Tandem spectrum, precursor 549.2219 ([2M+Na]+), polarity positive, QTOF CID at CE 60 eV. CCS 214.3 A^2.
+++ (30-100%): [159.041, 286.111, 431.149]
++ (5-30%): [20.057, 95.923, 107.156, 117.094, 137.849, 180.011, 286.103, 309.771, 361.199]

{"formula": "C14H17NO4", "fragments": "286.103 C14H17NNaO4+", "smiles": "O=C(Cc1ccccc1)N1CCCC(O)(C(=O)O)C1", "name": "3-hydroxy-1-(2-phenylacetyl)piperidine-3-carboxylic acid"}
